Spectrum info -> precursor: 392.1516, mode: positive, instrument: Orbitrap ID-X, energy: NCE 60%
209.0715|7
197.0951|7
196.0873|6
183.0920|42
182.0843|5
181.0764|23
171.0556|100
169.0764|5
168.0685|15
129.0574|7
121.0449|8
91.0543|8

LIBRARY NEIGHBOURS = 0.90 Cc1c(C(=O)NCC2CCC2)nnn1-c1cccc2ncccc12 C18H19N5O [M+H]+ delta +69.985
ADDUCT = [M+H]+
NEUTRAL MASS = 391.1445
CANDIDATE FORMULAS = C13H28ClF2N5S2 (+0.1 ppm), C21H18FN5O2 (-0.3 ppm), C15H24Cl2FN7 (-2.8 ppm), C11H27FN5O5PS (-2.9 ppm); 57 CHNOPSFCl formulas within 5 ppm
FORMULA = C21H18FN5O2
FRAGMENTS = 121.0449 C8H6F+, 91.0543 C7H7+
DIAGNOSTIC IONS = 91.0543 = benzyl/tropylium
RDBE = 15
SMILES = n1nn(-c2cccc3cnccc23)c(C)c1C(=O)NC(CO)c1ccc(F)cc1
